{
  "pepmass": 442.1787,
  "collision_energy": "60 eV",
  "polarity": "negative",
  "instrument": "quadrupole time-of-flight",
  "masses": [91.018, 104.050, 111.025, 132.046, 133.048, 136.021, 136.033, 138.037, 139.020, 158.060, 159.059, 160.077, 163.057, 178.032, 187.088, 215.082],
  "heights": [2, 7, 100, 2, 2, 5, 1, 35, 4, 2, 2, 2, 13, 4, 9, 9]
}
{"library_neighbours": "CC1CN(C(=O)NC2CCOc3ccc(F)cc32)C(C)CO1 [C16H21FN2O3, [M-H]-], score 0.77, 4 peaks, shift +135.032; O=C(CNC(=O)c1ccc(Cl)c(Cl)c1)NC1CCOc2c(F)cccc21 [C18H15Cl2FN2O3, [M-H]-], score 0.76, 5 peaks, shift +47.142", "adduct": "[M+HCOO]-", "formula": "C22H24FN3O3", "rdbe": "12", "smiles": "O=C(NCc1cccc(C(=O)NC2CC2)c1)NC1CCCOc2c(F)cccc21"}
